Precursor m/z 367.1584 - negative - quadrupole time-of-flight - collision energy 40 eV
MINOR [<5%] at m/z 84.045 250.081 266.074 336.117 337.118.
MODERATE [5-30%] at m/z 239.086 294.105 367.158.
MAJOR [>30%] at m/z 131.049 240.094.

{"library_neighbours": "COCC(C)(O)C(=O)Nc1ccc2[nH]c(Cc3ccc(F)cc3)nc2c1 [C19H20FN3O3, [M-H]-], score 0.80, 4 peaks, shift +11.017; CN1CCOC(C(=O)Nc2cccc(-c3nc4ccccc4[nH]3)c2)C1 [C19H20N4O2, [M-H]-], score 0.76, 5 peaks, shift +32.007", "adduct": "[M-H]-", "candidate_formulas": "C22H25ClN2O (+0.4 ppm), C20H21FN4O2 (+2.2 ppm), C14H26ClFN4O4 (+8.2 ppm), C18H29N2O2PS (-8.3 ppm); 71 CHNOPSFCl formulas within 10 ppm", "formula": "C20H21FN4O2", "smiles": "CNC(=O)CCCC(=O)Nc1ccc2[nH]c(Cc3ccc(F)cc3)nc2c1"}
